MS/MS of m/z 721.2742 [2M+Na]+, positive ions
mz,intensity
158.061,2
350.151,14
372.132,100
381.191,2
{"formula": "C20H19N3O3", "precursor_ion": "C40H38N6NaO6+", "fragments": "372.132 C20H19N3NaO3+", "groups": "amide; methoxy; benzene ring; pyridine", "smiles": "CCNC(=O)c1cccc(NC(=O)c2ccc3cc(OC)ccc3n2)c1", "instrument": "Bruker timsTOF Pro 2", "collision_energy": "stepped 20/40/60 eV", "ccs": "271.9"}
